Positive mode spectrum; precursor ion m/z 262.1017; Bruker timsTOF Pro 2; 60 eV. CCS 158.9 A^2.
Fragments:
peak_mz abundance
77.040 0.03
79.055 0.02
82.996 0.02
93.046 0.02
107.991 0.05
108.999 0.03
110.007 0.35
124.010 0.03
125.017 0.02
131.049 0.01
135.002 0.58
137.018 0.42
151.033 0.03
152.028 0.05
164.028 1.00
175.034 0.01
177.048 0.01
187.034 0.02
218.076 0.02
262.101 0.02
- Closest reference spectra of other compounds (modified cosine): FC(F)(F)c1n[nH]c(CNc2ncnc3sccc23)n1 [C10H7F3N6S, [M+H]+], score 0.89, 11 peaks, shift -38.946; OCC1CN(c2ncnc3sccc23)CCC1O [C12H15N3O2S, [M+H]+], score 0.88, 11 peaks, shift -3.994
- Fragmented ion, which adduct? [M+H]+
- Formulas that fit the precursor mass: C9H18ClF2NO3 (+0.4 ppm), C13H15N3OS (+3.2 ppm), C12H17ClFNO2 (+4.7 ppm), C11H17FNO3P (+5.4 ppm); 24 CHNOPSFCl formulas within 10 ppm
- Give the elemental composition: C13H15N3OS
- SMILES: c1nc(N2CCC3(CCOC3)C2)c2ccsc2n1
